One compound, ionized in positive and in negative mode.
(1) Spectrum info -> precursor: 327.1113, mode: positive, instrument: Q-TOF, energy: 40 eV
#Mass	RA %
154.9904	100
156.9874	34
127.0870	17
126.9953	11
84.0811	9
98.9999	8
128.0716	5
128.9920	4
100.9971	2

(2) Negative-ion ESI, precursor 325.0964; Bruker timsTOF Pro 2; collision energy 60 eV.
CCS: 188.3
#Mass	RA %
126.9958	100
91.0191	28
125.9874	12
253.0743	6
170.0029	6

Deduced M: 326.1040 from 327.1113 as [M+H]+, 326.1037 from 325.0964 as [M-H]-.
Which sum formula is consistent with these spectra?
C15H19ClN2O4
Formula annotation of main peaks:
from the [M-H]- precursor, 253.0743 C12H14ClN2O2-; 170.0029 C7H5ClNO2-; 126.9958 C6H4ClO-; 125.9874 C6H3ClO-; 91.0191 C6H3O-
SMILES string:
C(C)OC(=O)N1CCC(NC(=O)c2ccc(O)c(Cl)c2)CC1
